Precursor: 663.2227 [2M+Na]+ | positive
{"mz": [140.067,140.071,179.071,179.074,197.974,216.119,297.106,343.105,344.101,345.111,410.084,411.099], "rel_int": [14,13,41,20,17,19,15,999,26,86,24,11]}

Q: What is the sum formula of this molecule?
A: C19H16N2O3
Q: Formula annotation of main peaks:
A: 343.105 C19H16N2NaO3+
Q: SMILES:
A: c1cccc(Oc2ccnc(C(=O)NCc3ccc(O)cc3)c2)c1
Q: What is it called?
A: N-[(4-hydroxyphenyl)methyl]-4-phenoxypyridine-2-carboxamide
Q: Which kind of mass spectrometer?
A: Bruker timsTOF Pro 2
Q: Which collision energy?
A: 60 eV
Q: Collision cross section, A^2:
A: 254.6
